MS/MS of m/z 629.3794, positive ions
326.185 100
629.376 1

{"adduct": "[2M+Na]+", "formula": "C17H25N3O2", "precursor_ion": "C34H50N6NaO4+", "instrument": "Bruker timsTOF Pro 2", "collision_energy": "20 eV", "ccs": "264.9"}
